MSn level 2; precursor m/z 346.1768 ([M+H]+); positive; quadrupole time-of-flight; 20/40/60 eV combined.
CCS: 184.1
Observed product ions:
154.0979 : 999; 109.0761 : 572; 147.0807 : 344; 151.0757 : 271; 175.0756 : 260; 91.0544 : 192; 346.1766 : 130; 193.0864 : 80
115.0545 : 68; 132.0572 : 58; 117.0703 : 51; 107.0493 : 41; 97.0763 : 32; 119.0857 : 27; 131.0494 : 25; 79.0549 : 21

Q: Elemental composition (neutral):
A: C18H23N3O4
Q: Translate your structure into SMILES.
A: COc1cccc(C(C)(CC(=O)O)NC(=O)Cn2nc(C)cc2C)c1
